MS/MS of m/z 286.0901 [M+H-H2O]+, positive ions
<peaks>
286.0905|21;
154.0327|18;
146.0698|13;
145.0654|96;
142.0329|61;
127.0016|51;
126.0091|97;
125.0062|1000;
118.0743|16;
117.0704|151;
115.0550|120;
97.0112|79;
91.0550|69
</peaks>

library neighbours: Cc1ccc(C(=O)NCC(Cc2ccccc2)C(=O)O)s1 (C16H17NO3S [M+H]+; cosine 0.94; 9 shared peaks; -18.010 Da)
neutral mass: 303.0929
candidate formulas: C16H15ClFN3 (-1.5 ppm), C16H17NO3S (+1.6 ppm), C9H14FN7O2S (+6.7 ppm); 45 CHNOPSFCl formulas within 10 ppm
formula: C16H17NO3S
smiles: Cc1ccsc1C(=O)NCC(Cc1ccccc1)C(=O)O
instrument: Bruker timsTOF Pro 2
collision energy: stepped 20/40/60 eV
ccs: 159.3
